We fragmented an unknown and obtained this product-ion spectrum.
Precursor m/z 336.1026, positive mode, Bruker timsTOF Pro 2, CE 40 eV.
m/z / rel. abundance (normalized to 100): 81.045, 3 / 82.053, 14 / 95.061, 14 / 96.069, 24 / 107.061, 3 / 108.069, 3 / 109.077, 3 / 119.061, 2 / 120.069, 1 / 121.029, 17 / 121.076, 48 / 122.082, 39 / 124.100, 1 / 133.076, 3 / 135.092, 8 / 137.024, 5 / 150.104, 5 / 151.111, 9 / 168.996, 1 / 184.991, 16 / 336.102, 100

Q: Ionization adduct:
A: [M+H]+
Q: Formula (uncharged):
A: C15H17N3O4S
Q: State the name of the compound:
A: N-({5H,6H,7H,8H-imidazo[1,2-a]pyridin-6-yl}methyl)-1,3-dioxaindane-5-sulfonamide
Q: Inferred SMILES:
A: O1COc2cc(S(=O)(=O)NCC3CCc4nccn4C3)ccc21
